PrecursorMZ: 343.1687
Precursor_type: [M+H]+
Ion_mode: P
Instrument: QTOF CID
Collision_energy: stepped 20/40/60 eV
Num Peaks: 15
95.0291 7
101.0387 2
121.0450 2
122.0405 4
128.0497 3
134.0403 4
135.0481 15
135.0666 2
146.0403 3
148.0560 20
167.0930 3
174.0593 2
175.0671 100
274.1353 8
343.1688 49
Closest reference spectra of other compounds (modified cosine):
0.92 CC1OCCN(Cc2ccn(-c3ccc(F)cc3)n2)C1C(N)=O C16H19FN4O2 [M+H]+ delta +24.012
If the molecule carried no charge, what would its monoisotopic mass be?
342.1604
Composition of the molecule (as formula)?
C17H19FN6O
Top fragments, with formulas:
274.1353 C15H17FN3O+, 175.0671 C10H8FN2+, 95.0291 C6H4F+
What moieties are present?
methoxy; tertiary amine; benzene ring; pyrrolidine; pyrazole; aryl fluoride
Identified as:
5-[(2S,4R)-1-{[1-(4-fluorophenyl)-1H-pyrazol-3-yl]methyl}-4-methoxypyrrolidin-2-yl]-1H-1,2,4-triazole
Putative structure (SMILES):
COC1CC(c2ncn[nH]2)N(Cc2ccn(-c3ccc(F)cc3)n2)C1
